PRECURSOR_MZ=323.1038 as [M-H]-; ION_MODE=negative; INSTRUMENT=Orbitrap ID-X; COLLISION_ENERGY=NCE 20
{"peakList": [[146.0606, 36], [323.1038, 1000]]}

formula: C18H16N2O4
precursor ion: C18H15N2O4-
fragments: 146.0606 C9H8NO-
rdbe: 12
smiles: c12ccc(C)cc1c(CC(=O)Nc1cccc(C(=O)OC)c1)no2
